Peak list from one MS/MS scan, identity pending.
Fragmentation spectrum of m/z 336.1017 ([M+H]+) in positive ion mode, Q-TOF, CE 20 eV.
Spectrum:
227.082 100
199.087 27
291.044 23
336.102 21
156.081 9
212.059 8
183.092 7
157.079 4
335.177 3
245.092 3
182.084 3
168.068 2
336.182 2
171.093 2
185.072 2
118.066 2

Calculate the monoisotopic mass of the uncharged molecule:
335.0940
Can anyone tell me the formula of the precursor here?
C15H18N3O4S+
Which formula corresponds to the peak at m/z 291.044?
C13H11N2O4S+
What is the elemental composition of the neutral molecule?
C15H17N3O4S
What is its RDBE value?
9
Can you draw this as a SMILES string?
CCNS(=O)(=O)c1ccc2c(c1)N(C(=O)c1cc(C)on1)CC2
